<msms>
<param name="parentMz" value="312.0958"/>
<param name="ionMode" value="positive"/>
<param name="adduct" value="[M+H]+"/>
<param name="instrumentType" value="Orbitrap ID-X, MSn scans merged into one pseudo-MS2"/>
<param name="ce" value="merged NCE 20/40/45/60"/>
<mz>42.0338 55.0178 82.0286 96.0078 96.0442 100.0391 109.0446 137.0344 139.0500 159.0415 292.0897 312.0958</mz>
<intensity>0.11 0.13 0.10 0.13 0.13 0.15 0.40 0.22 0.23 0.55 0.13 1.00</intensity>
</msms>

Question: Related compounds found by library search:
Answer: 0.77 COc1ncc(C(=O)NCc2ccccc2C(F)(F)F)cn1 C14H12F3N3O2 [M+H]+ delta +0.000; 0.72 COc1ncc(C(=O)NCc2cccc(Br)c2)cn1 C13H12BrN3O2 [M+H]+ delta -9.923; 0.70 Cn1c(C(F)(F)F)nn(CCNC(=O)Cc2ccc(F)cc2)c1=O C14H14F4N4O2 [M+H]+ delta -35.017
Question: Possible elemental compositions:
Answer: C7H12F3N9S (-1.0 ppm), C14H12F3N3O2 (+1.2 ppm), C9H15F6N3S (-1.8 ppm), C12H17F3NO3P (-4.2 ppm); 27 CHNOPSFCl formulas within 5 ppm
Question: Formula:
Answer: C14H12F3N3O2
Question: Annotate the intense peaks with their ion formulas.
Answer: 292.0897 C14H12F2N3O2+, 159.0415 C8H6F3+, 139.0500 C6H7N2O2+, 137.0344 C6H5N2O2+, 109.0446 C7H6F+, 42.0338 C2H4N+
Question: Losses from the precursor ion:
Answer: FH (hydrogen fluoride) to 292.0897
Question: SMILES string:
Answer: COc1ncc(C(=O)NCc2ccc(C(F)(F)F)cc2)cn1
Question: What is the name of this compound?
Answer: 2-METHOXY-N-{[4-(TRIFLUOROMETHYL)PHENYL]METHYL}PYRIMIDINE-5-CARBOXAMIDE
